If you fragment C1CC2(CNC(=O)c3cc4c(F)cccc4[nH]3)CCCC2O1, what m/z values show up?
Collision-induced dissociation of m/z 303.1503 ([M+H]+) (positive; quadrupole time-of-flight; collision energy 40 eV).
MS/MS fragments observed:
<pre>
* 162.0355 -> 100 C9H5FNO+
* 148.0566 -> 14
* 136.0569 -> 4 C8H7FN+
* 134.0409 -> 14 C8H5FN+
* 107.0864 -> 3
* 107.0301 -> 6
* 91.0549 -> 2
* 79.0553 -> 3
</pre>
